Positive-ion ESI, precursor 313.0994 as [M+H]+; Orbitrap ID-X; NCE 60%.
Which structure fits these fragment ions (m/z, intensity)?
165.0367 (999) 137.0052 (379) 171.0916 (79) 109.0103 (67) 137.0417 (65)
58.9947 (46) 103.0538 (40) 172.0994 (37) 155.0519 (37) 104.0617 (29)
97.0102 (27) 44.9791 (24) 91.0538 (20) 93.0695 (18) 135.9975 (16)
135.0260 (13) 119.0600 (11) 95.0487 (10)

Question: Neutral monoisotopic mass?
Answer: 312.0932
Question: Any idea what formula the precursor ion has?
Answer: C17H17N2O2S+
Question: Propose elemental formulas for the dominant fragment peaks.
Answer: 165.0367 C9H9OS+; 137.0052 C7H5OS+; 109.0103 C6H5S+
Question: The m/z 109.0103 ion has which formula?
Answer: C6H5S+
Question: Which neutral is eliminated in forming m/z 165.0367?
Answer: C8H8N2O
Question: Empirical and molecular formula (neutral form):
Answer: C17H16N2O2S
Question: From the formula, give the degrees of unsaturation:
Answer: 11
Question: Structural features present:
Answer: amide, lactam, thioether, benzene ring
Question: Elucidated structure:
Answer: CCSc1ccc(C(=O)N2CC(=O)Nc3ccccc32)cc1
